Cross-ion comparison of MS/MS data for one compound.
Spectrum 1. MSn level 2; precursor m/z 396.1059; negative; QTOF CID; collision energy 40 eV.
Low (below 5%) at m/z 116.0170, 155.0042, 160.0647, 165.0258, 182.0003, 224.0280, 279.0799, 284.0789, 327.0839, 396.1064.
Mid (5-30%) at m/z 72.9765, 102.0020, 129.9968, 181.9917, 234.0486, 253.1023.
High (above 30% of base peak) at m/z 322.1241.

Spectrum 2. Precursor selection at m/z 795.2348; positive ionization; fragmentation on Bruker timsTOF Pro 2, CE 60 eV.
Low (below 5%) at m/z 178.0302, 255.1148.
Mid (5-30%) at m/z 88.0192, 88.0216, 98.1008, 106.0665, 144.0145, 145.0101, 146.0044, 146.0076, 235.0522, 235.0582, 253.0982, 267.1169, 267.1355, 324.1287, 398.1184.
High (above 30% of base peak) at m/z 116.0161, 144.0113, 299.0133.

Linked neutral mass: 397.1132 from 396.1059 as [M-H]-, 397.1138 from 795.2348 as [2M+H]+
{"formula": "C17H23N3O4S2", "fragments": "from the [M-H]- precursor, 322.1241 C15H20N3O3S-, 253.1023 C12H17N2O2S-, 129.9968 C4H4NO2S-, 102.0020 C3H4NOS-, 72.9765 C2HOS-", "name": "N-{4-[(4-methylpiperidin-1-yl)sulfonyl]phenyl}-2-(4-oxo-1,3-thiazolidin-3-yl)acetamide", "smiles": "CC1CCN(S(=O)(=O)c2ccc(NC(=O)CN3CSCC3=O)cc2)CC1"}
